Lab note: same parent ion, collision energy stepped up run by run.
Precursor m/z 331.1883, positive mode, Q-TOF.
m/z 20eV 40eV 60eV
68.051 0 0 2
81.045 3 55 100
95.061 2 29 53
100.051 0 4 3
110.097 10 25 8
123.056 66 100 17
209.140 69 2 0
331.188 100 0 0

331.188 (C16H23N6O2+) is most intense at low collision energy but is overtaken by 81.045 (C4H5N2+) at high collision energy.
adduct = [M+H]+
fragments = 209.140 C10H17N4O+; 123.056 C6H7N2O+; 110.097 C7H12N+; 95.061 C5H7N2+; 81.045 C4H5N2+
formula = C16H22N6O2
smiles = Cn1c(C2C(C3CC3)CCN2C(=O)CCc2c[nH]cn2)n[nH]c1=O
